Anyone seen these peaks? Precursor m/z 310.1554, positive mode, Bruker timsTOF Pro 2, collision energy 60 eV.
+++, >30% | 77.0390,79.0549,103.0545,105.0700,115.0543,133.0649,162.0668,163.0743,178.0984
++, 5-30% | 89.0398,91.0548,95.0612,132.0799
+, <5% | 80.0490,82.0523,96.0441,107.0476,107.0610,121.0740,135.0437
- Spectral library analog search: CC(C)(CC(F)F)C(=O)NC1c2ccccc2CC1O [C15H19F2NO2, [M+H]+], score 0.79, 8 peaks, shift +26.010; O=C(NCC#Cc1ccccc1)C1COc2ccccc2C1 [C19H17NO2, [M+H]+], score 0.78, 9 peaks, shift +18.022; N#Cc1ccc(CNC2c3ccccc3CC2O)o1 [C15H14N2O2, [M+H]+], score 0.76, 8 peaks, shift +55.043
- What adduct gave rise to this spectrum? [M+H-H2O]+
- MolecularFormula: C18H21N3O3
- Which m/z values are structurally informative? 91.0548 = benzyl/tropylium, 77.0390 = phenyl
- Annotation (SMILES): CCc1n[nH]c(=O)c(C(=O)NC2c3ccccc3CC2O)c1CC
